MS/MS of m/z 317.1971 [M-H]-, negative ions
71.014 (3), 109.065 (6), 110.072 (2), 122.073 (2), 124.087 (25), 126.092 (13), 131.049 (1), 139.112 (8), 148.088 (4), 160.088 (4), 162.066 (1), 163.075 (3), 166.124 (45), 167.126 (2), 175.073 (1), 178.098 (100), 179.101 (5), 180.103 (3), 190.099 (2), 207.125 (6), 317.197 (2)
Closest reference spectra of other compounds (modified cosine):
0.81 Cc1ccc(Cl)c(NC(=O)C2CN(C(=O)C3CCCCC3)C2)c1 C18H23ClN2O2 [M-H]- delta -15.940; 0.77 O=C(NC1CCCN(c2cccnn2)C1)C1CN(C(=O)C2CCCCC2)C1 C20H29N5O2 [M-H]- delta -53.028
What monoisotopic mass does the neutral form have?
318.2056
Candidate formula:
C17H26N4O2
What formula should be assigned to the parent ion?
C17H25N4O2-
Which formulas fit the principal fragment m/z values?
178.098 C9H12N3O-, 166.124 C10H16NO-, 124.087 C6H10N3-
Putative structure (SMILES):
CCc1cc(NC(=O)C2CN(C(=O)C3CCCCC3)C2)n(C)n1
Which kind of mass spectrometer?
Bruker timsTOF Pro 2
Which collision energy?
40 eV
Collision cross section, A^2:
192.2
